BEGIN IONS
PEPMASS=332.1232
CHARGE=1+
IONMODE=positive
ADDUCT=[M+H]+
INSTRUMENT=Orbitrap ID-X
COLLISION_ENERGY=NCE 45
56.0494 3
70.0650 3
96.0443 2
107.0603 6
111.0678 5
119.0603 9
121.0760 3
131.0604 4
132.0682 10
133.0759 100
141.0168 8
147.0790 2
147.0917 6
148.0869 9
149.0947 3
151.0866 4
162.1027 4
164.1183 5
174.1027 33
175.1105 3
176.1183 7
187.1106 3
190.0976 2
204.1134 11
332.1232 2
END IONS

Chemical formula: C17H18FN3OS. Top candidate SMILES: CN(C(=O)CSc1ccc(F)cc1)C1CN(c2ccccn2)C1.
